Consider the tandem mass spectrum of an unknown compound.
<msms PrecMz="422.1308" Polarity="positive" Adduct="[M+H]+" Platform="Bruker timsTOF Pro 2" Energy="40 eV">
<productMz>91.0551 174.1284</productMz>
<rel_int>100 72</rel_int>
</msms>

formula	C20H24ClN3O3S
smiles	CN(C1CCN(Cc2ccccc2)CC1)S(=O)(=O)c1cc(Cl)cc(C(N)=O)c1
name	3-[(1-benzylpiperidin-4-yl)(methyl)sulfamoyl]-5-chlorobenzamide
